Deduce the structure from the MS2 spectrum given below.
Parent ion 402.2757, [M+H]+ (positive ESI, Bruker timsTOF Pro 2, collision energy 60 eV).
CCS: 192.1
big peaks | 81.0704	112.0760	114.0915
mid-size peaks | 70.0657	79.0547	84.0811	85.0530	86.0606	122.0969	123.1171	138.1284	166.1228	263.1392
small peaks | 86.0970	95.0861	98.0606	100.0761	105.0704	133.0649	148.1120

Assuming [M+H]+, subtracting the adduct gives 402.2757 - 1.0073 = 401.2684 Da for the neutral.
Within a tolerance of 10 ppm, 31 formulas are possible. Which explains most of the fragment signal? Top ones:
C16H35N9OS -0.3 ppm, 100%
C23H35N3O3 +1.4 ppm, 100%
C17H36N7O2P +4.0 ppm, 100%
C16H32FN9O2 +5.3 ppm, 100%
C21H34F3N3O +7.5 ppm, 100%
Fragments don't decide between C23H35N3O3 and C16H35N9OS here. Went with C23H35N3O3 (+1.4 ppm, RDBE 8).
Explained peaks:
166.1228 C10H16NO+, loss of C13H20N2O2
122.0969 C8H12N+, loss of C15H24N2O3
114.0915 C6H12NO+, loss of C17H24N2O2
112.0760 C6H10NO+, loss of C17H26N2O2
86.0606 C4H8NO+, loss of C19H28N2O2
84.0811 C5H10N+, loss of C18H26N2O3
81.0704 C6H9+, loss of C17H27N3O3
79.0547 C6H7+, loss of C17H29N3O3
70.0657 C4H8N+, loss of C19H28N2O3; pyrrolinium (proline/pyrrolidine immonium)
We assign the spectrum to N-({3-[2-(morpholin-4-yl)ethoxy]phenyl}methyl)-1-azaspiro[4.5]decane-1-carboxamide, formula C23H35N3O3, SMILES C1CCCC2(C1)CCCN2C(=O)NCc1cccc(OCCN2CCOCC2)c1.
